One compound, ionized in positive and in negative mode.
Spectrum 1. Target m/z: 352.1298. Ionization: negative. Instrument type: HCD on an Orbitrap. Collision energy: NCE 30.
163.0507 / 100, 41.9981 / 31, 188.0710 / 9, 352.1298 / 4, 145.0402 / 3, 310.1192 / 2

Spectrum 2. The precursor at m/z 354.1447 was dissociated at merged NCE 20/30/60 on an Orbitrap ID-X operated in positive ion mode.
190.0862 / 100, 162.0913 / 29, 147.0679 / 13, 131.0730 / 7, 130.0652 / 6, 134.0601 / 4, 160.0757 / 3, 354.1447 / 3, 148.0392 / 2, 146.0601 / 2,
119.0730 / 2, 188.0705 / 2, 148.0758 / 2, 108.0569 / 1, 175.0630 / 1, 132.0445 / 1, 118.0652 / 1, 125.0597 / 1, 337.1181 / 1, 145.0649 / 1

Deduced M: 353.1371 from 352.1298 as [M-H]-; 353.1374 from 354.1447 as [M+H]+.
Provide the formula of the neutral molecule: C19H19N3O4
Which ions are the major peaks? from the [M+H]+ precursor, 190.0862 C11H12NO2+, 162.0913 C10H12NO+, 147.0679 C9H9NO+, 131.0730 C9H9N+, 130.0652 C9H8N+
Inferred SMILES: C1(=O)CC(NC(=O)c2cccc(C(N)=O)c2)CN1c1cccc(OC)c1
